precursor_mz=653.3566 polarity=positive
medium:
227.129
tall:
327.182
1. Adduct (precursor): [2M+H]+
2. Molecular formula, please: C18H22N4O2
3. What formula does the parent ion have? C36H45N8O4+
4. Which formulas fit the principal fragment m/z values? 327.182 C18H23N4O2+; 227.129 C13H15N4+
5. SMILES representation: O=C(COCC1CC1)Nc1ccc(-c2nnc3n2CCCC3)cc1
6. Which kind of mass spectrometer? Bruker timsTOF Pro 2
7. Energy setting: 60 eV
8. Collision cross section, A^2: 268.8
